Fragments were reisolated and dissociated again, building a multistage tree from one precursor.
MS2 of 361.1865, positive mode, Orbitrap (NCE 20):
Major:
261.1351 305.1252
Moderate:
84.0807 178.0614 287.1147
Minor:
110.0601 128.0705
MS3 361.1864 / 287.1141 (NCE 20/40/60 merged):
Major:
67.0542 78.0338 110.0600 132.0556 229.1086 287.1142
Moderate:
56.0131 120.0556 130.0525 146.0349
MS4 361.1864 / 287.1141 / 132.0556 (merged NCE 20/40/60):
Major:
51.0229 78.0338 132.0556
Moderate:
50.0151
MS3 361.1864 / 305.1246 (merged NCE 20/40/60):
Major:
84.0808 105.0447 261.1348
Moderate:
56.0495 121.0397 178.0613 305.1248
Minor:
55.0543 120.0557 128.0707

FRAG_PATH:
C18H25N4O4+, minus C4H10O gives C14H15N4O3+, minus C7H9NO3 gives C7H6N3+
C18H25N4O4+, minus C4H8 gives C14H17N4O4+
{"adduct": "[M+H]+", "formula": "C18H24N4O4", "class": "Organoheterocyclic compounds > Piperidines > Piperidinecarboxylic acids and derivatives", "name": "1-Piperidinecarboxylic acid, 4-[3-(4-pyridinyl)-1,2,4-oxadiazol-5-yl]methoxy]-, 1,1-dimethylethyl ester", "smiles": "CC(C)(C)OC(=O)N1CCC(OCc2nc(-c3ccncc3)no2)CC1"}
